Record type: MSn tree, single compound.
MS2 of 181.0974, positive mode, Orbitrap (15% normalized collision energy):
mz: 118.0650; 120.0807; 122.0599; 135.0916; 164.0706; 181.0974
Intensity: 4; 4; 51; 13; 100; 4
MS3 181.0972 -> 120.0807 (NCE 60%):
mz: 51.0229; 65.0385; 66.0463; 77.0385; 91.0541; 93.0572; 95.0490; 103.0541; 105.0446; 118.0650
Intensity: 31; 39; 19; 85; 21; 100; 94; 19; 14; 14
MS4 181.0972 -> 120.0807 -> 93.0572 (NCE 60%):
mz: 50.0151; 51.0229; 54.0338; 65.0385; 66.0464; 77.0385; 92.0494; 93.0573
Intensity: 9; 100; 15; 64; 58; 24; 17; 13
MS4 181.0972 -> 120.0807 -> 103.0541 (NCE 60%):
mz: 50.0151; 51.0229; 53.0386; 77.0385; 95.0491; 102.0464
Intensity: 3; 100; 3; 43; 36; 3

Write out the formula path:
C9H13N2O2+ -(CH3NO2)-> C8H10N+ -(C2H3)-> C6H7N+
C9H13N2O2+ -(CH3NO2)-> C8H10N+ -(H3N)-> C8H7+
Identify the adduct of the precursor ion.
[M+H]+
So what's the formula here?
C9H12N2O2
Classification:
Carboxylic acids and derivatives / Amino acids, peptides, and analogues
What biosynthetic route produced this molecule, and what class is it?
Amino acids and Peptides > Small peptides > Aminoacids
Structure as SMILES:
Nc1ccc(CC(N)C(=O)O)cc1
Best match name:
4-Amino-L-Phenylalanine
